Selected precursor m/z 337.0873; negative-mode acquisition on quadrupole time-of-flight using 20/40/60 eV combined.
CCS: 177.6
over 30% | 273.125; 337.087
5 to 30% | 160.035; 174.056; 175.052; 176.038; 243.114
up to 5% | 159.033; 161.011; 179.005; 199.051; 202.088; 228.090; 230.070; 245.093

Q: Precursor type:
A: [M-H]-
Q: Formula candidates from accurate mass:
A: C14H23ClO5S (-2.7 ppm), C15H18N2O5S (+2.8 ppm), C13H15FN6O2S (-4.6 ppm), C15H25Cl2O2P (-6.9 ppm), C12H19F5O3S (-8.7 ppm); 95 CHNOPSFCl formulas within 10 ppm
Q: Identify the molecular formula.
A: C15H18N2O5S
Q: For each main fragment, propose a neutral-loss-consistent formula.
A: 176.038 C6H10NO3S-
Q: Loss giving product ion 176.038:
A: C9H7NO2
Q: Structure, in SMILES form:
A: CN1C(=O)c2ccc(S(=O)(=O)NC3CCOC3(C)C)cc2C1=O
